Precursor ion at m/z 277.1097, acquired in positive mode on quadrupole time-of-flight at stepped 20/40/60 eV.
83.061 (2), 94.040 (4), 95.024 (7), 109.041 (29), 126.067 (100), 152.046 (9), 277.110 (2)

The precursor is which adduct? [M+H]+
Candidate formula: C13H13FN4O2
Which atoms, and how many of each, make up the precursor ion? C13H14FN4O2+
Fragmentation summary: 152.046 C6H6N3O2+, 95.024 C4H3N2O+, 94.040 C4H4N3+
Top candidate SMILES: COc1nccc(NC(=O)NCc2cccc(F)c2)n1
